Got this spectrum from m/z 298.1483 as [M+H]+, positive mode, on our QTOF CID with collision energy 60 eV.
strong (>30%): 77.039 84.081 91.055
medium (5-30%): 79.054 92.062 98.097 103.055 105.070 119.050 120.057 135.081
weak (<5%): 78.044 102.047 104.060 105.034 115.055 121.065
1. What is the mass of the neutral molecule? 297.1399
2. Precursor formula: C15H24NO3S+
3. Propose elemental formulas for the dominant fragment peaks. 91.055 C7H7+; 84.081 C5H10N+; 77.039 C6H5+
4. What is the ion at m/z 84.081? C5H10N+
5. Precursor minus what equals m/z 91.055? C8H17NO3S
6. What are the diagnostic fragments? 84.081 = tetrahydropyridinium (piperidine type), 77.039 = phenyl
7. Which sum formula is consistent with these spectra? C15H23NO3S
8. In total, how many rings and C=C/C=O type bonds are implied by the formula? 5
9. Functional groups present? methoxy, sulfonamide, benzene ring, piperidine
10. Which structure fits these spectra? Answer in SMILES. COc1cc(S(=O)(=O)N2CCCCC2C)c(C)cc1C
11. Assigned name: 1-(5-methoxy-2,4-dimethylbenzenesulfonyl)-2-methylpiperidine
